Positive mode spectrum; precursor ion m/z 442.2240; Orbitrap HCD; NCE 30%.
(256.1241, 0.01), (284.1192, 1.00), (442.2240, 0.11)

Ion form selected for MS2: [M+H]+. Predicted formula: C23H28FN5O3. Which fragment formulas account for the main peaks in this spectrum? 284.1192 C16H15FN3O+. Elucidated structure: CCOC(=O)N1CCN(C(=O)C2CCCN(c3ccc(-c4ccc(F)cc4)nn3)C2)CC1.
